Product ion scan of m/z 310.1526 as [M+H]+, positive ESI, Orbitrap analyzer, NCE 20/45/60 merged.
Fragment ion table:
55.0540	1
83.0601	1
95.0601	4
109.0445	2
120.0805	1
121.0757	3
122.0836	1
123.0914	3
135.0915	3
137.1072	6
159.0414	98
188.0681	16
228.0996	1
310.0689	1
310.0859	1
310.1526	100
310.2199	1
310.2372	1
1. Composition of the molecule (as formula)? C16H18F3N3
2. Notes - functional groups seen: tertiary amine, benzene ring, pyrazole, trifluoromethyl
3. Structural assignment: Cc1cnn(CC2CN(Cc3ccc(C(F)(F)F)cc3)C2)c1
